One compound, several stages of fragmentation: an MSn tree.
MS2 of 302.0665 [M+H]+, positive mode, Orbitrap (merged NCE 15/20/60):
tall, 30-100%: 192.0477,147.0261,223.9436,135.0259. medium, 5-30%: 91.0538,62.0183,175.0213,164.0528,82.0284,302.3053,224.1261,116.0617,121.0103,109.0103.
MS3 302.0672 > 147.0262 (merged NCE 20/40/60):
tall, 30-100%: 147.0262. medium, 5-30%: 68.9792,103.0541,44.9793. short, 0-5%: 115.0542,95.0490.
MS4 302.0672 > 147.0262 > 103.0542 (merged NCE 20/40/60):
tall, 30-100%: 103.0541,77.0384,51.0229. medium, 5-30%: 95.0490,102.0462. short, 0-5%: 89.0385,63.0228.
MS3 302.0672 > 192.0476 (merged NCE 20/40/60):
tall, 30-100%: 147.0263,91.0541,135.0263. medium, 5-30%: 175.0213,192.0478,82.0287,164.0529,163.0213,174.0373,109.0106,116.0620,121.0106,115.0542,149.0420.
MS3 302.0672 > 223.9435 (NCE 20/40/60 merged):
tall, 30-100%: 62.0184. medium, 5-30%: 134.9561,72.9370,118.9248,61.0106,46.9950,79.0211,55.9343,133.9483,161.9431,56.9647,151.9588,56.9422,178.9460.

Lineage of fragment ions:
C16H16NOS2+ -(C7H9NOS)-> C9H7S+ -(CS)-> C8H7+
C16H16NOS2+ -(C6H6S)-> C10H10NOS+
Formula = C16H15NOS2
Smiles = c1cccc(SC2(Sc3ccccc3)CCNC2=O)c1
